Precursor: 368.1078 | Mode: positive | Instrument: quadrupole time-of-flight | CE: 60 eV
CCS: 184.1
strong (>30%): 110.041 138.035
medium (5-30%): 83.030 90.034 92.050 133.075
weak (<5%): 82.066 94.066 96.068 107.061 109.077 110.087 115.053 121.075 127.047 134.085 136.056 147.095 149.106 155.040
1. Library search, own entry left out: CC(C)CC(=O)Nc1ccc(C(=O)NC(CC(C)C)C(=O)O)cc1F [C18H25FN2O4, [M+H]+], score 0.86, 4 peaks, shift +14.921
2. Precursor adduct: [M+H]+
3. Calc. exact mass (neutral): 367.1002
4. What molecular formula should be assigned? C16H18FN3O4S
5. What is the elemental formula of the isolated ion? C16H19FN3O4S+
6. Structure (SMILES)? CCc1nc(S(=O)(=O)Nc2ccc(C(=O)O)cc2F)cn1CC1CC1
